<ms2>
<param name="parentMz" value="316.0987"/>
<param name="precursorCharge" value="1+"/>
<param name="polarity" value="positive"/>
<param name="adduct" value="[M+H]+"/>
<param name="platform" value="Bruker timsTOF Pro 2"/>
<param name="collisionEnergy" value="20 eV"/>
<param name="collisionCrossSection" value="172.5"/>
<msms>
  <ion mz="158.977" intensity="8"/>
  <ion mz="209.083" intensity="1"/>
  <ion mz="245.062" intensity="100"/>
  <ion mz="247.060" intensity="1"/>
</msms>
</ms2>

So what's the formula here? C14H19Cl2N3O
Proposed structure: CCNC(=O)N1CCN(Cc2ccc(Cl)c(Cl)c2)CC1
